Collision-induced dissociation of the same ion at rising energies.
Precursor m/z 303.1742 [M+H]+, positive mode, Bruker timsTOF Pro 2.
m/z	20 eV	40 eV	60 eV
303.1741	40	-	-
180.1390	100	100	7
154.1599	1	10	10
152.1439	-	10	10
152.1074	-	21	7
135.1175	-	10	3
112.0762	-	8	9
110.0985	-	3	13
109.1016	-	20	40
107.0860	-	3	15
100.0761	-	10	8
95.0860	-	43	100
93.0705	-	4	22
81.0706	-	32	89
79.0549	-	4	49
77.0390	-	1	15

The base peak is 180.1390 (C11H18NO+) when the collision energy is low and 95.0860 (C7H11+) when it is high.
1. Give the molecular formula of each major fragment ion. 180.1390 C11H18NO+; 152.1439 C10H18N+; 152.1074 C9H14NO+; 110.0985 C7H12N+; 109.1016 C8H13+; 107.0860 C8H11+; 100.0761 C5H10NO+; 95.0860 C7H11+
2. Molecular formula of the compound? C14H26N2O3S
3. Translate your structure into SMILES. C12(CCCCC1)CCN(C(=O)NCCS(C)(=O)=O)CC2
